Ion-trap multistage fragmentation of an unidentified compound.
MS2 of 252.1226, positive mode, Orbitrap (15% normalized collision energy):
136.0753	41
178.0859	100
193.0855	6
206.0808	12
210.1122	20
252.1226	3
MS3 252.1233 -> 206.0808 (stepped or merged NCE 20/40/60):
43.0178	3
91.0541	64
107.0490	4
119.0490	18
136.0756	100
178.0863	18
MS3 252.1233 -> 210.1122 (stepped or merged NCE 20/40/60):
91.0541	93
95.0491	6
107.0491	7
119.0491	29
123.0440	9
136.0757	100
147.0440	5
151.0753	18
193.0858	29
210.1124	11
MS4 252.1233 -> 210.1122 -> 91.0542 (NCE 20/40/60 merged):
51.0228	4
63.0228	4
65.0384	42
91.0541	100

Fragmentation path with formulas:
C13H18NO4+ -(C2H6O)-> C11H12NO3+
C13H18NO4+ -(C2H2O)-> C11H16NO3+ -(C4H9NO3)-> C7H7+
Q: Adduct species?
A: [M+H]+
Q: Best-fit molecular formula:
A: C13H17NO4
Q: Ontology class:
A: Organic acids and derivatives > Carboxylic acids and derivatives > Amino acids, peptides, and analogues
Q: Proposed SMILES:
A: O(CC)C(=O)C(Cc1ccc(O)cc1)NC(C)=O
